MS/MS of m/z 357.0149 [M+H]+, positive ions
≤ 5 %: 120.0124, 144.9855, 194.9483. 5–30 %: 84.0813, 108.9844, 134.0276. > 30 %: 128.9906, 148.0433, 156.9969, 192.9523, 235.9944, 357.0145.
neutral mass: 356.0068
formula: C11H14ClFN2O4S2
smiles: O=S(=O)(NCCN1CCCS1(=O)=O)c1cccc(Cl)c1F
instrument: Bruker timsTOF Pro 2
collision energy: 20/40/60 eV combined
ccs: 172.5
